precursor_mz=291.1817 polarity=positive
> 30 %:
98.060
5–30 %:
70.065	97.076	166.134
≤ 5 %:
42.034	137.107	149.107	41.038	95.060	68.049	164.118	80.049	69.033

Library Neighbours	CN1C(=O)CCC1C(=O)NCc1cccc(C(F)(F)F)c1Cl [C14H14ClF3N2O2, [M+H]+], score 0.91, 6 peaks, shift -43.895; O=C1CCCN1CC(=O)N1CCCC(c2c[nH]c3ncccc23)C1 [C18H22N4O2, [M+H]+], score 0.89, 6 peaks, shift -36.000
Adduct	[M+H]+
Formula	C15H22N4O2
Fragments	98.060 C5H8NO+; 97.076 C5H9N2+; 70.065 C4H8N+
Smiles	Cc1cc(C2CCCN(C(=O)C3CCC(=O)N3C)C2)n[nH]1
Instrument	Orbitrap ID-X
Collision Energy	NCE 60
